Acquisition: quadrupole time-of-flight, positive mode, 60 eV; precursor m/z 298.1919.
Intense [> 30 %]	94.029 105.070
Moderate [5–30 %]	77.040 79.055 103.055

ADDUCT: [M+H]+
NEUTRAL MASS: 297.1841
FORMULA: C18H23N3O
PRECURSOR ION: C18H24N3O+
FRAGMENTS: 105.070 C8H9+, 94.029 C5H4NO+, 77.040 C6H5+
SMILES: C1(NC(=O)c2cc[nH]c2)CCN(Cc2ccccc2C)CC1
